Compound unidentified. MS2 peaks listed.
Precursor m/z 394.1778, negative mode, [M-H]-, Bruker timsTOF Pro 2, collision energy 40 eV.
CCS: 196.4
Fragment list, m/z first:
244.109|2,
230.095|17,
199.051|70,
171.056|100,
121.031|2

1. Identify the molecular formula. C22H25N3O4
2. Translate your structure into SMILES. COc1ccc(CCN(C)C(=O)CCc2nc3ccccc3c(=O)[nH]2)cc1OC
